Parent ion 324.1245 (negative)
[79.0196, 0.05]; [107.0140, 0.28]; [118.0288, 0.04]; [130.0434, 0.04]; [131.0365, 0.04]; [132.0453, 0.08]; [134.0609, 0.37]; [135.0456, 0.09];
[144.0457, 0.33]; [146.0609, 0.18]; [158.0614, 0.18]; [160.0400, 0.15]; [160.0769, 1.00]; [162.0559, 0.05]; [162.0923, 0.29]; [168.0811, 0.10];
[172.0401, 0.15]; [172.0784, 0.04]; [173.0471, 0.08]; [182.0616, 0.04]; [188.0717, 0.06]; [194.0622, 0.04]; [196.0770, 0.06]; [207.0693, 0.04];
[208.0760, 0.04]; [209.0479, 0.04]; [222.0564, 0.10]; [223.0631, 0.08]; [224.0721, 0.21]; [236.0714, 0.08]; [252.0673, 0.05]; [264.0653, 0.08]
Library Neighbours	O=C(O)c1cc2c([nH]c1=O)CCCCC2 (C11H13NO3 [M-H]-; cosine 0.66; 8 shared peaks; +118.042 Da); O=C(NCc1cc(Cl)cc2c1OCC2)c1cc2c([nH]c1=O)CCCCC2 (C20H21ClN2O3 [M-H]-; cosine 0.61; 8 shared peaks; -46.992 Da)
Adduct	[M-H]-
Formula	C19H19NO4
Fragments	224.0721 C14H10NO2-, 162.0923 C10H12NO-, 160.0769 C10H10NO-, 158.0614 C10H8NO-, 146.0609 C9H8NO-, 144.0457 C9H6NO-, 134.0609 C8H8NO-, 107.0140 C6H3O2-
Groups	amide, phenol, benzene ring
Smiles	CC1CCN(C(=O)c2ccc3c(c2)OCCO3)c2c(O)cccc21
Name	1-(2,3-dihydro-1,4-benzodioxine-6-carbonyl)-4-methyl-1,2,3,4-tetrahydroquinolin-8-ol
Instrument	Bruker timsTOF Pro 2
Collision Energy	60 eV
Ccs	178.4
